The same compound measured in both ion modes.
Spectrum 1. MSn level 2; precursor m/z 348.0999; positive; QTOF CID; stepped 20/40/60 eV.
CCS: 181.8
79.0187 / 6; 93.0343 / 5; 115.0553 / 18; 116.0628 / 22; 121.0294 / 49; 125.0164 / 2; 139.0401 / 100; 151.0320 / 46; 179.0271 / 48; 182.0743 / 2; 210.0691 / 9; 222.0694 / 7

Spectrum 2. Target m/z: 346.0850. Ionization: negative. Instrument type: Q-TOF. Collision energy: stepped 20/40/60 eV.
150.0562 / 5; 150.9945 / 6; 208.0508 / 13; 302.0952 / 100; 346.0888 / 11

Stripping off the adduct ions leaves 347.0926 from 348.0999 as [M+H]+; 347.0923 from 346.0850 as [M-H]-.
{"formula": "C18H18ClNO4", "fragments": "from the [M+H]+ precursor, 179.0271 C10H8ClO+; 151.0320 C9H8Cl+; 139.0401 C7H7O3+; 121.0294 C7H5O2+; 116.0628 C9H8+", "smiles": "Cc1oc(CN(C)C(=O)C2(c3cccc(Cl)c3)CC2)cc1C(=O)O", "name": "5-({1-[1-(3-chlorophenyl)cyclopropyl]-N-methylformamido}methyl)-2-methylfuran-3-carboxylic acid"}
